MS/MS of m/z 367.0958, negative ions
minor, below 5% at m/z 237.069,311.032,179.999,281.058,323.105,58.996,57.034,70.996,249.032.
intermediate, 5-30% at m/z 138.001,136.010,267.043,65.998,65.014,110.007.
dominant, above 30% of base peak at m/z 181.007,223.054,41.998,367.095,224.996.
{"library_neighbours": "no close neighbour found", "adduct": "[M-H]-", "candidate_formulas": "C9H14F6N6O3 (-0.2 ppm), C19H16F4O3 (-1.3 ppm), C16H17FN2O7 (+3.0 ppm), C16H20N2O6S (-3.1 ppm), C10H24ClF2N4O2PS (+4.5 ppm); 72 CHNOPSFCl formulas within 5 ppm", "formula": "C16H20N2O6S", "groups": "carboxylic acid, ester, thiophene, pyrimidine", "smiles": "Cc1c(C(=O)O)sc2[nH]c(=O)n(C(C)(C)C(=O)OC(C)(C)C)c(=O)c12", "instrument": "Orbitrap ID-X, MSn scans merged into one pseudo-MS2", "collision_energy": "merged NCE 20/40/45/60"}
